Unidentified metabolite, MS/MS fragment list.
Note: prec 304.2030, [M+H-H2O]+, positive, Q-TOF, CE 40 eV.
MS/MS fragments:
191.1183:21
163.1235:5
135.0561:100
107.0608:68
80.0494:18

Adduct [M+H-H2O]+ -> M = 304.2030 + 17.0033 = 321.2063 Da
Only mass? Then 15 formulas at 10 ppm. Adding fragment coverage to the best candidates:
C17H27N3O3 +3.3 ppm, 100%
C12H28ClN7O +5.9 ppm, 66%
C10H24FN9O2 +8.1 ppm, 53%
Assigned: C17H27N3O3; ppm error +3.3; rings + double bonds 6.
Consistent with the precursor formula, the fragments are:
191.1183 C11H15N2O+, loss of C6H11NO
163.1235 C10H15N2+, loss of C7H11NO2
135.0561 C7H7N2O+, loss of C10H19NO
107.0608 C6H7N2+, loss of C11H19NO2
80.0494 C5H6N+, loss of C12H20N2O2
Likely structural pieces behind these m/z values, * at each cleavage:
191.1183 *C(=O)c1cnn(C(C)CC)c1C1CC1
163.1235 *c1cnn(C(C)CC)c1C1CC1
135.0561 *C(=O)c1cnn(*)c1C1CC1
107.0608 *c1cnn(*)c1C1CC1
Record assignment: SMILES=CCC(C)n1ncc(C(=O)NCC2(O)CCOCC2)c1C1CC1; formula=C17H27N3O3
